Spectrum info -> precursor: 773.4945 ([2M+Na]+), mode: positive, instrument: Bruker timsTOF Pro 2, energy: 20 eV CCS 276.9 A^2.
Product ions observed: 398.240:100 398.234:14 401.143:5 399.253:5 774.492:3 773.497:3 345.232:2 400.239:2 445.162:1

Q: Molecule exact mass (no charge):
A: 375.2522
Q: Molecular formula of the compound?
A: C21H33N3O3
Q: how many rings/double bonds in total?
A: 7
